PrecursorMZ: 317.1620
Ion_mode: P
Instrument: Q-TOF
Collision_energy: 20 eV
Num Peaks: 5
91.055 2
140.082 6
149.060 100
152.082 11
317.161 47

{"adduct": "[M+H]+", "formula": "C16H20N4O3", "smiles": "COc1cccc(C(=O)NCC2CCOC2c2ncn[nH]2)c1C"}
